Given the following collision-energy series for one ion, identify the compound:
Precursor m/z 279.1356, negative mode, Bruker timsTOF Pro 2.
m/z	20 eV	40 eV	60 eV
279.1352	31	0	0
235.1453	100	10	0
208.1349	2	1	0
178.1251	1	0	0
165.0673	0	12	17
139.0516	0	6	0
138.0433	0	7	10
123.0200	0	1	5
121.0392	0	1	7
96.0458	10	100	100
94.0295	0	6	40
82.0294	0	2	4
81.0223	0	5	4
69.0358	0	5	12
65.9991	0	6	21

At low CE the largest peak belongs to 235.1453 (C13H19N2O2-); by high CE, 96.0458 (C5H6NO-) is largest.
How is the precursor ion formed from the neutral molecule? [M-H]-. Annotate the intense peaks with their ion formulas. 235.1453 C13H19N2O2-; 165.0673 C8H9N2O2-; 96.0458 C5H6NO-; 94.0295 C5H4NO-; 69.0358 C4H5O-. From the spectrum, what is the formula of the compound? C14H20N2O4. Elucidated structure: Cc1noc(C)c1C(=O)N1C(C)CCC(C(=O)O)C1C.
